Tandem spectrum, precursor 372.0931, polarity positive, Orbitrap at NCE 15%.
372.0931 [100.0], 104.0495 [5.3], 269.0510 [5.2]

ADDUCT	[M+H]+
FORMULA	C17H11F6N3
FRAGMENTS	269.0510 C10H7F6N2+; 104.0495 C7H6N+
CLASS	1,3,5-triazines
SMILES	FC(F)(F)C1(C(F)(F)F)N=C(c2ccccc2)NC(c2ccccc2)=N1
